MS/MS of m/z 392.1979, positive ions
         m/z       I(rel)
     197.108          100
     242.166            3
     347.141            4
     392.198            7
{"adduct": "[M+H]+", "formula": "C23H25N3O3", "smiles": "COc1cccc(C(=O)N(C)C)c1OCc1nn(-c2ccccc2)c2c1CCC2", "instrument": "Bruker timsTOF Pro 2", "collision_energy": "20 eV", "ccs": "192.2"}
